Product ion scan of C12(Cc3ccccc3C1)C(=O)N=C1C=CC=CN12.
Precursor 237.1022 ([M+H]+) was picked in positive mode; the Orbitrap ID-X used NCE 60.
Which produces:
#Peak m/z	Rel. Int.	Ion
78.034	2	C5H4N+
95.060	10	C5H7N2+
96.044	18
115.054	100	C9H7+
117.070	3	C9H9+
121.040	4	C6H5N2O+
143.049	69	C10H7O+
